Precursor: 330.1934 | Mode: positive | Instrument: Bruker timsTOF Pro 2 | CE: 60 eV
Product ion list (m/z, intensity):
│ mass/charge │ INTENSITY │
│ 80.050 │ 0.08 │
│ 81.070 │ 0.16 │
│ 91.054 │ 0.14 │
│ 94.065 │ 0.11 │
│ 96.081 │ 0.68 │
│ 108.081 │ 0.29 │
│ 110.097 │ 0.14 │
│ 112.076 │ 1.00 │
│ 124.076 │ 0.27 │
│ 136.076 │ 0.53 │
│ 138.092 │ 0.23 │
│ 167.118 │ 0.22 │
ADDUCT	[M+H]+
CANDIDATE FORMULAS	C16H28ClN3O2 (-2.7 ppm), C17H23N5O2 (+2.9 ppm), C17H31NOS2 (+4.3 ppm); 25 CHNOPSFCl formulas within 10 ppm
FORMULA	C17H23N5O2
SMILES	CNC(=O)CC1(O)CCCN(Cc2nncn2-c2ccccc2)C1
NAME	2-{3-hydroxy-1-[(4-phenyl-4H-1,2,4-triazol-3-yl)methyl]piperidin-3-yl}-N-methylacetamide
